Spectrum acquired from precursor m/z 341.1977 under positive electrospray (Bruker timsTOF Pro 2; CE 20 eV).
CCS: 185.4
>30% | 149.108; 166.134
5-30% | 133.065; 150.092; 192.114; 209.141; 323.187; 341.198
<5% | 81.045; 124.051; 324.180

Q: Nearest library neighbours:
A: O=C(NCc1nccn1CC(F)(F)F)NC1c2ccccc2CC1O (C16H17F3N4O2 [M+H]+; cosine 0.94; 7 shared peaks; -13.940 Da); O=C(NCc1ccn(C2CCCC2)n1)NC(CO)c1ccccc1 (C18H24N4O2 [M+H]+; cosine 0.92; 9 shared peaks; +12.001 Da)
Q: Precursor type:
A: [M+H]+
Q: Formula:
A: C19H24N4O2
Q: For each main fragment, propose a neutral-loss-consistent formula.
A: 323.187 C19H23N4O+, 209.141 C10H17N4O+, 192.114 C10H14N3O+, 166.134 C9H16N3+, 150.092 C9H12NO+, 149.108 C9H13N2+, 133.065 C9H9O+, 81.045 C4H5N2+
Q: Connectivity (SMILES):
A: C1CCCC1n1ccc(CNC(=O)NC2c3ccccc3CC2O)n1
